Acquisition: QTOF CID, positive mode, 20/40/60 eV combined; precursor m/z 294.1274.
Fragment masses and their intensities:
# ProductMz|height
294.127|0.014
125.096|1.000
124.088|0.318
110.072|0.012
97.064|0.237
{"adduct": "[M+H]+", "formula": "C14H19N3O2S", "smiles": "C(C)n1c(C)nnc1CS(=O)c1ccc(COC)cc1"}
